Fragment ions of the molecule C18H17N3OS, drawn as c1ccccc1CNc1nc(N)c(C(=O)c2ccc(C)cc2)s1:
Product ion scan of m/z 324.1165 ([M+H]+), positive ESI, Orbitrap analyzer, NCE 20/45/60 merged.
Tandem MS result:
65.0382 29
91.0538 924
109.0643 33
119.0487 455
190.0319 26
232.0539 158
233.0617 23
324.1164 999
